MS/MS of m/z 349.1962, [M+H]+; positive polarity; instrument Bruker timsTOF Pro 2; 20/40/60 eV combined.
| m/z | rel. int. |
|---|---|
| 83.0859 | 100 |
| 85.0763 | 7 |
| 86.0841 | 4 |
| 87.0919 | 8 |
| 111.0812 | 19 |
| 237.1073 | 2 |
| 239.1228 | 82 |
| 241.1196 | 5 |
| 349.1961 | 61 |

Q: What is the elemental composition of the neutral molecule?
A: C16H29FN2O3S
Q: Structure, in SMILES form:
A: CC(C)(CF)CS(=O)(=O)N1CCN(C(=O)C2CCCCC2)CC1
